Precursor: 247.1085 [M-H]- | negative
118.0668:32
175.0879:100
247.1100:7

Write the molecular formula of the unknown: C13H16N2O3
What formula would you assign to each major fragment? 175.0879 C10H11N2O-; 118.0668 C8H8N-
Identify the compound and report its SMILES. CN(CCC(=O)O)C(=O)C1CC1c1cccnc1
Instrument: Bruker timsTOF Pro 2
Collision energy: 20 eV
CCS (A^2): 161.1
